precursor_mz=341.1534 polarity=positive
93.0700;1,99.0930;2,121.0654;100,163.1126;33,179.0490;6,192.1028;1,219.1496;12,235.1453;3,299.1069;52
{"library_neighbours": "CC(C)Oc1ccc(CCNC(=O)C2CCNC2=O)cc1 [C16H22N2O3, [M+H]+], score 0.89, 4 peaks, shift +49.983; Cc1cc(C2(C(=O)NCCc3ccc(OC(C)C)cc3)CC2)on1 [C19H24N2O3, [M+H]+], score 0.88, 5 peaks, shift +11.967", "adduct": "[M+H]+", "candidate_formulas": "C16H24N2O4S (+1.3 ppm), C14H21FN6OS (-6.0 ppm), C15H27F2O2PS (+7.0 ppm), C12H26ClN4O3P (+8.9 ppm); 58 CHNOPSFCl formulas within 10 ppm", "formula": "C16H24N2O4S", "precursor_ion": "C16H25N2O4S+", "neutral_losses": "C3H6 (propene) to 299.1069", "name": "2-methyl-1,1-dioxo-N-{2-[4-(propan-2-yloxy)phenyl]ethyl}-1lambda6,2-thiazolidine-5-carboxamide", "smiles": "CC(C)Oc1ccc(CCNC(=O)C2CCN(C)S2(=O)=O)cc1", "instrument": "Bruker timsTOF Pro 2", "collision_energy": "20 eV", "ccs": "181.7"}
